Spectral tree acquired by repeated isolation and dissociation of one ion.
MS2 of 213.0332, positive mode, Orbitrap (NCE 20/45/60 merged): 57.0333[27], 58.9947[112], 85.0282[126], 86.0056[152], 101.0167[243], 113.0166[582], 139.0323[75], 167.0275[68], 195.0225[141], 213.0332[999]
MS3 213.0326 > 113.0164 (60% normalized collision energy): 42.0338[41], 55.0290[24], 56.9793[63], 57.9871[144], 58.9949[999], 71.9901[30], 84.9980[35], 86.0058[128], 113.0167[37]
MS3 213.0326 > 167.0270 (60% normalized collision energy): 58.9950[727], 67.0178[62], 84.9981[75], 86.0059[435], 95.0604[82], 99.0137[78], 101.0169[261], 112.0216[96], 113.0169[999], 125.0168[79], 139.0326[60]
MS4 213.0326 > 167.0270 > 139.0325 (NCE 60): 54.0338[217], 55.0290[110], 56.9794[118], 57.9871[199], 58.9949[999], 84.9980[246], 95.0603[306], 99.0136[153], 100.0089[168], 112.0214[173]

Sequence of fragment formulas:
C8H9N2O3S+ -(C4H4O3)-> C4H5N2S+
C8H9N2O3S+ -(CH2O2)-> C7H7N2OS+ -(CO)-> C6H7N2S+
ADDUCT: [M+H]+
FORMULA: C8H8N2O3S
SMILES: O=C(O)C1CC(=O)N(c2nccs2)C1
